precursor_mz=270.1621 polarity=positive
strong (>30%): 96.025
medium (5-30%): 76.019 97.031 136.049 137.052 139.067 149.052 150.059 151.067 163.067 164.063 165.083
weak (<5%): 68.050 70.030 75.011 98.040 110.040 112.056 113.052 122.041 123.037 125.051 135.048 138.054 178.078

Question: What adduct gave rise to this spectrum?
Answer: [M+H]+
Question: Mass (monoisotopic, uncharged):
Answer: 269.1540
Question: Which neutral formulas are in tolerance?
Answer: C15H24ClNO (+0.7 ppm), C10H21F2N3O3 (-1.0 ppm), C11H25FNO3P (-2.9 ppm), C13H20FN3O2 (+3.2 ppm), C10H24FN3O2S (-9.3 ppm); 11 CHNOPSFCl formulas within 10 ppm
Question: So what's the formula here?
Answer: C13H20FN3O2
Question: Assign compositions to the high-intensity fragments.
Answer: 164.063 C8H7FN3+; 163.067 C9H8FN2+; 151.067 C8H8FN2+; 150.059 C8H7FN2+; 149.052 C8H6FN2+; 139.067 C7H8FN2+; 137.052 C7H6FN2+; 96.025 C5H3FN+
Question: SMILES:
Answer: COC(CN1CCN(c2ccc(F)cn2)CC1)OC
Question: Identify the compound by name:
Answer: 1-(2,2-dimethoxyethyl)-4-(5-fluoropyridin-2-yl)piperazine
Question: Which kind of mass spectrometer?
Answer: Bruker timsTOF Pro 2
Question: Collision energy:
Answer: 60 eV
Question: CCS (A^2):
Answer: 160.4
